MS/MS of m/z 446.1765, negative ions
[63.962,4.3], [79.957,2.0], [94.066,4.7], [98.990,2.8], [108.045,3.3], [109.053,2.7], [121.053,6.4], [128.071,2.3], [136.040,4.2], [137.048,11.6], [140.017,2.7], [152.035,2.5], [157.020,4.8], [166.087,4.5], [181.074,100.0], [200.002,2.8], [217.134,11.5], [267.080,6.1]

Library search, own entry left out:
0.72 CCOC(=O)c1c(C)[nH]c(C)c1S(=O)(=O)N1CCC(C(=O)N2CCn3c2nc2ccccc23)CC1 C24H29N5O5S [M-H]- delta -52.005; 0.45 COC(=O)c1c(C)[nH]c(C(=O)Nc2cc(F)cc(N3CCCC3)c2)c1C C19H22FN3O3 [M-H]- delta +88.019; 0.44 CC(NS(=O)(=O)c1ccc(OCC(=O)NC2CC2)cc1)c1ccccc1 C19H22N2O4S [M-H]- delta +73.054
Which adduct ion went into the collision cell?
[M-H]-
What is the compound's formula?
C22H29N3O5S
Fragmentation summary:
217.134 C13H17N2O-; 137.048 C7H7NO2-; 121.053 C7H7NO-
Canonical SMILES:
CCOC(=O)c1c(C)[nH]c(C)c1S(=O)(=O)N1CCC(C(=O)NCc2ccccc2)CC1
Give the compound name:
ETHYL 4-{[4-(BENZYLCARBAMOYL)PIPERIDIN-1-YL]SULFONYL}-2,5-DIMETHYL-1H-PYRROLE-3-CARBOXYLATE
Instrument:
Orbitrap ID-X
Which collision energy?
NCE 60%
